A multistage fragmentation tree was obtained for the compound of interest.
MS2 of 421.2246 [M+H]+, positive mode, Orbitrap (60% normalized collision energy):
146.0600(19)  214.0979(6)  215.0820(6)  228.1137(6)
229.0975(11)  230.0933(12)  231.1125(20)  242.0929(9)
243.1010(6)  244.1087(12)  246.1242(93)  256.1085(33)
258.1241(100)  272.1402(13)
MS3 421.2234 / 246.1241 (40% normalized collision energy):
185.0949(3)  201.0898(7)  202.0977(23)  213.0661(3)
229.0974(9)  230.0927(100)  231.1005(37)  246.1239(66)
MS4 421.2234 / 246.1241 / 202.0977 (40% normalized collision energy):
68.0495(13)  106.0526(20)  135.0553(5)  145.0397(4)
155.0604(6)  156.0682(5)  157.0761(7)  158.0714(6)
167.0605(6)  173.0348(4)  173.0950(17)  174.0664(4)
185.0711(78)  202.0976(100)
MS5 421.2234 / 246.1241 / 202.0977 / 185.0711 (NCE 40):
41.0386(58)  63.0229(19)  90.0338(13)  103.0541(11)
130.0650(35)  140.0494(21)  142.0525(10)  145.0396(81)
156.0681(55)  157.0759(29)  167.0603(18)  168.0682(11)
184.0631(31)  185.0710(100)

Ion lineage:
C24H29N4O3+, minus C11H13NO gives C13H16N3O2+, minus C2H4O gives C11H12N3O+, minus H3N gives C11H9N2O+
Molecular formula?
C24H28N4O3
Identify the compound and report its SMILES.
COc1cc2nc(C3CC3)nc(N3CCN(c4ccccc4OC)CC3)c2cc1OC
